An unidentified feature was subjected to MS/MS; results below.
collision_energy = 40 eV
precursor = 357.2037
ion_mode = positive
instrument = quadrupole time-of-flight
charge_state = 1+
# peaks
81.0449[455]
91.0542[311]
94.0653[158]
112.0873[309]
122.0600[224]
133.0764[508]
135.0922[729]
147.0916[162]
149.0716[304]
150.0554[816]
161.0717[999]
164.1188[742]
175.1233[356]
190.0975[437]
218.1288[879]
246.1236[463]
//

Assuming [M+H]+, subtracting the adduct gives 357.2037 - 1.0073 = 356.1964 Da for the neutral.
With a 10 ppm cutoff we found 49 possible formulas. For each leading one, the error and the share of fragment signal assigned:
C18H24N6O2 +1.0 ppm, 100%
C15H25FN6O3 -2.2 ppm, 94%
C13H25ClN10 +3.4 ppm, 100%
C16H29N4O3P -3.7 ppm, 94%
No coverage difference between C18H24N6O2 and C13H25ClN10 was observed; formula = C18H24N6O2 (+1.0 ppm, RDBE 10).
Working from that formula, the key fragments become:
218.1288 C12H16N3O+, loss of C6H9N3O
164.1188 C9H14N3+, loss of C9H11N3O2
161.0717 C9H9N2O+, loss of C9H16N4O
150.0554 C8H8NO2+, loss of C10H17N5
135.0922 C8H11N2+, loss of C10H14N4O2
Fragment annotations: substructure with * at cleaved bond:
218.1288 *C1CC(=O)N(C2CC2)C1c1cnn(C)c1C
164.1188 *C(c1cnn(C)c1C)N(*)C1CC1
150.0554 *C(=O)C1CC(=O)N(C2CC2)C1*
It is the C18H24N6O2 compound drawn as Cc1c(C2C(C(=O)N(C)Cc3cc[nH]n3)CC(=O)N2C2CC2)cnn1C.
